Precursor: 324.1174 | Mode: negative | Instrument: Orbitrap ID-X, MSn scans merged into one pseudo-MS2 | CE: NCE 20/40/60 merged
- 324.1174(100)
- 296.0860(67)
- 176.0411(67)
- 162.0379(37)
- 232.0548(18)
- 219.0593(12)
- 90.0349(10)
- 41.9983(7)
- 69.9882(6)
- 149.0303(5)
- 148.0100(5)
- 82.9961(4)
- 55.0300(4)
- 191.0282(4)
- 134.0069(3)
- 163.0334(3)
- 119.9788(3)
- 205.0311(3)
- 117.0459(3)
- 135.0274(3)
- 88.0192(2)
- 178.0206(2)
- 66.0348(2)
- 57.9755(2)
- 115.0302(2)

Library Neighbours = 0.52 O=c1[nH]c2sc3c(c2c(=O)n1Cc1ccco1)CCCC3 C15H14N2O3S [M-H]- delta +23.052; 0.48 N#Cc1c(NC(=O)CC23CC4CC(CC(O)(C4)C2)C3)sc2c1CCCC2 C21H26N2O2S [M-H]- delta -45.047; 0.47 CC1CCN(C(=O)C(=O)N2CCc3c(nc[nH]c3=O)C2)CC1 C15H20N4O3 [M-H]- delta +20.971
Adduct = [M-H]-
Formula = C18H19N3OS
Fragments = 296.0860 C16H14N3OS-, 232.0548 C11H10N3OS-, 219.0593 C11H11N2OS-, 191.0282 C9H7N2OS-, 176.0411 C9H8N2S-, 163.0334 C8H7N2S-, 148.0100 C7H4N2S-, 41.9983 CNO-
Diagnostic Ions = 41.9983 = cyanate
Smiles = c1ccccc1CNc1nc2sc3c(c2c(=O)n1C)CCCC3
